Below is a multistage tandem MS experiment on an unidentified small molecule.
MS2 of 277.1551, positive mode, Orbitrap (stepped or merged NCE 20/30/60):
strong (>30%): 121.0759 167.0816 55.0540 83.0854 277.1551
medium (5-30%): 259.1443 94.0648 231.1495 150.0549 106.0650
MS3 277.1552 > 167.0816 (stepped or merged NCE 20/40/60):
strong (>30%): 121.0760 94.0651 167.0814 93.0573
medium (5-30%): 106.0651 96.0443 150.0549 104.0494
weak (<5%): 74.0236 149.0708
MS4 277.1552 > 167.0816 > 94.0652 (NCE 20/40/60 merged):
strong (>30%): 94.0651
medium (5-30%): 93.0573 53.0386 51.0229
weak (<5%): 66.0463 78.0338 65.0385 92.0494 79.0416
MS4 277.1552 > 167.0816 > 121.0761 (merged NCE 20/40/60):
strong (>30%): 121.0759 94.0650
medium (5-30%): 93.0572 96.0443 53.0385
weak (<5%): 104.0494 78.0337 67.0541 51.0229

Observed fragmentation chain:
C15H21N2O3+ -(C7H10O)-> C8H11N2O2+ -(C2H3NO2)-> C6H8N+
C15H21N2O3+ -(C7H10O)-> C8H11N2O2+ -(CH2O2)-> C7H9N2+
Q: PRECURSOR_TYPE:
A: [M+H]+
Q: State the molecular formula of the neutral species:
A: C15H20N2O3
Q: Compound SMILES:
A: O=C(NC(Cc1ccccn1)C(=O)O)C1CCCCC1
